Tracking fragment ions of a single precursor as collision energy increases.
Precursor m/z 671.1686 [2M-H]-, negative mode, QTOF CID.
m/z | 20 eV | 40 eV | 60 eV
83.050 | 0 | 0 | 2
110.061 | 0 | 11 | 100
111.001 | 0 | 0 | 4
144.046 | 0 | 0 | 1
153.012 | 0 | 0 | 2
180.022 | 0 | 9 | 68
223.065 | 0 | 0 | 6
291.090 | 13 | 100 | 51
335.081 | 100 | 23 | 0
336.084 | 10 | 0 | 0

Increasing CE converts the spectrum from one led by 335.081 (C16H16ClN2O4-) to one led by 110.061 (C6H8NO-).
- Assign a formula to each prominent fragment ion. 335.081 C16H16ClN2O4-, 291.090 C15H16ClN2O2-, 180.022 C9H7ClNO-, 110.061 C6H8NO-
- What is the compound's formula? C16H17ClN2O4
- Structure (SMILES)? c1(C(=O)N2CCN(C(=O)C3(C(=O)O)CC3)CC2)ccc(Cl)cc1
